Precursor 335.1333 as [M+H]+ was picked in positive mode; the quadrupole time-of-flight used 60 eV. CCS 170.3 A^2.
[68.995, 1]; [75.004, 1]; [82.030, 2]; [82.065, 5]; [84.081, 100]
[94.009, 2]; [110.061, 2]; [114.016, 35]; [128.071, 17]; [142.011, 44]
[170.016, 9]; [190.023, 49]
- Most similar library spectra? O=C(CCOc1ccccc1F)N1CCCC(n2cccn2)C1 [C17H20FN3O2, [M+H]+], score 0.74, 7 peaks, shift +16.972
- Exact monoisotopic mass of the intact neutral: 334.1253
- Formulas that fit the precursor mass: C13H17F3N4O3 (+2.2 ppm), C11H25F2N2O3PS (-9.4 ppm), C12H23N4O3PS (+9.5 ppm); 65 CHNOPSFCl formulas within 10 ppm
- Formula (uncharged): C13H17F3N4O3
- Which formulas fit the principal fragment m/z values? 190.023 C6H3F3N3O+, 170.016 C6H2F2N3O+, 128.071 C6H10NO2+, 84.081 C5H10N+, 82.065 C5H8N+
- Index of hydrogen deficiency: 6
- Detected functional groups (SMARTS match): alcohol; urea; piperidine; trifluoromethyl
- Compound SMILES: O=C(Nc1ccc(C(F)(F)F)nn1)N1CCCC(OCCO)C1
